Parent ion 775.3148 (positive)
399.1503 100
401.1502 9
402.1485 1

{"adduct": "[2M+Na]+", "formula": "C20H25FN2O2S", "rdbe": "9", "instrument": "Bruker timsTOF Pro 2", "collision_energy": "60 eV", "ccs": "276.0"}
